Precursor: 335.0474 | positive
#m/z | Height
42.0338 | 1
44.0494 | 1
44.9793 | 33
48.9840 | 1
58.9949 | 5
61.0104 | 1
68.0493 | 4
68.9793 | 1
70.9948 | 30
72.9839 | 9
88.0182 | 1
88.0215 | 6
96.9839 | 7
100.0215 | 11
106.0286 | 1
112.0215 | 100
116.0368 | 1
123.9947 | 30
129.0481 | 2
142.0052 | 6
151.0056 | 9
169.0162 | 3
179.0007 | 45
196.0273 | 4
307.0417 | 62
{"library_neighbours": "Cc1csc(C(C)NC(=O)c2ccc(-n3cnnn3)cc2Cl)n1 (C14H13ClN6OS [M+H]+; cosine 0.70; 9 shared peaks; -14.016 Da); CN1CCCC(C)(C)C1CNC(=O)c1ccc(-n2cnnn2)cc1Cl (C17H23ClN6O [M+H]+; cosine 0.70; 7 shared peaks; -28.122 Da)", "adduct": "[M+H]+", "candidate_formulas": "C13H11ClN6OS (-0.7 ppm), C10H9ClF2N6O3 (+2.5 ppm), C9H14Cl2F2N4O3 (-2.9 ppm); 58 CHNOPSFCl formulas within 5 ppm", "formula": "C13H11ClN6OS", "precursor_ion": "C13H12ClN6OS+", "fragments": "123.9947 C6H3ClN+; 112.0215 C5H6NS+; 100.0215 C4H6NS+", "smiles": "Cc1ncc(CNC(=O)c2ccc(-n3cnnn3)cc2Cl)s1", "instrument": "Orbitrap ID-X, MSn scans merged into one pseudo-MS2", "collision_energy": "stepped or merged NCE 15/20/40/60"}
